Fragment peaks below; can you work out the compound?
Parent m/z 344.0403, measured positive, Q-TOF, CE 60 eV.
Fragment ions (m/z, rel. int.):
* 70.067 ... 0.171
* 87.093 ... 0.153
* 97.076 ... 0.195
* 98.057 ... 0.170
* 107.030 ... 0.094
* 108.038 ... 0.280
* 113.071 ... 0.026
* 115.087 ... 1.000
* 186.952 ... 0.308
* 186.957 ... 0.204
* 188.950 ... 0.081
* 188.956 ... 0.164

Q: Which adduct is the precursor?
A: [M+H]+
Q: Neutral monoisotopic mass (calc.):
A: 343.0332
Q: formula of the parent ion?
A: C13H16BrFN3O2+
Q: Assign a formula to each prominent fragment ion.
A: 186.957 C7H5BrF+; 115.087 C5H11N2O+; 108.038 C7H5F+
Q: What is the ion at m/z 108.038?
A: C7H5F+
Q: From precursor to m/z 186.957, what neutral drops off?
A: C6H11N3O2
Q: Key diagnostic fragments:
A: 70.067 = pyrrolinium (proline/pyrrolidine immonium)
Q: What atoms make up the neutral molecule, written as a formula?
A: C13H15BrFN3O2
Q: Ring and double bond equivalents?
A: 7
Q: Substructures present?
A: lactam, urea, benzene ring, aryl fluoride, aryl bromide
Q: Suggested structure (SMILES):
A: CN1CCC(NC(=O)NCc2cc(F)cc(Br)c2)C1=O
